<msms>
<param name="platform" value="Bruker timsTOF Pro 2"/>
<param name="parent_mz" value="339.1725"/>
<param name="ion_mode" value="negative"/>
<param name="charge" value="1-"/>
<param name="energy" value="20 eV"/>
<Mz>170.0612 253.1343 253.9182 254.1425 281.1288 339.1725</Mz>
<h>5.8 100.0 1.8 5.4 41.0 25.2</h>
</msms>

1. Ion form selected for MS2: [M-H]-
2. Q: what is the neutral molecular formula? C20H24N2O3
3. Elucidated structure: C1CC(NC(=O)c2ccc3ccccc3c2)CN(C(=O)C(C)(C)O)C1
